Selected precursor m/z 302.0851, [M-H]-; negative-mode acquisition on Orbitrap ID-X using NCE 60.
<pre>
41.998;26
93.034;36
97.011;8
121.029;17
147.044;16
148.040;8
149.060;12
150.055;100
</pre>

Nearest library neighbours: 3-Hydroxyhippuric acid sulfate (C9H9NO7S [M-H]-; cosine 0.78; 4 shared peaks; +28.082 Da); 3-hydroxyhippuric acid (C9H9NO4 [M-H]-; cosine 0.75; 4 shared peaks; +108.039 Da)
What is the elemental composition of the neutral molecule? C16H17NO3S
Which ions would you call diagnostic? 41.998 = cyanate
Which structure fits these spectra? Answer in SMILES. O=C(Cc1cccs1)NCC1(O)CCOc2ccccc21
